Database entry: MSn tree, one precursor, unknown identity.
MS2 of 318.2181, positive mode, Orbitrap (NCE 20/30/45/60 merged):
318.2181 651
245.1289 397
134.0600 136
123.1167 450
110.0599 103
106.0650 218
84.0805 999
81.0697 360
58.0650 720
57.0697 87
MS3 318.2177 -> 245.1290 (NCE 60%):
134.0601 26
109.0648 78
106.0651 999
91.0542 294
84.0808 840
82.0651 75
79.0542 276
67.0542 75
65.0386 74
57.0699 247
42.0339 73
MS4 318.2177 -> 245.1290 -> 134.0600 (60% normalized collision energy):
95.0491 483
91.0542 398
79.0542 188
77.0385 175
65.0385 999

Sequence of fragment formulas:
C18H28N3O2+ -(C4H11N)-> C14H17N2O2+ -(C6H9NO)-> C8H8NO+
ADDUCT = [M+H]+
FORMULA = C18H27N3O2
SMILES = Cc1ccc(NC(=O)C(=O)NC2CC(C)(C)NC(C)(C)C2)cc1
